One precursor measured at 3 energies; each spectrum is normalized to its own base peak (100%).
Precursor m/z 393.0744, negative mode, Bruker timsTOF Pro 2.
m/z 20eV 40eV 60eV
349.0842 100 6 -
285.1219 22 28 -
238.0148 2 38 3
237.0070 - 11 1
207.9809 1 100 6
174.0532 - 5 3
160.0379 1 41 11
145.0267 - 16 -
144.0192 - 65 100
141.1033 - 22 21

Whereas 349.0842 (C14H16F3N2O3S-) is the most intense fragment under gentle conditions, 144.0192 (C7H3F3-) prevails under harsh ones.
Adduct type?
[M-H]-
Suggest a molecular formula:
C15H17F3N2O5S
Propose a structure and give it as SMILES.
CN(C1(C(N)=O)CCCC1)S(=O)(=O)c1ccc(C(=O)O)c(C(F)(F)F)c1
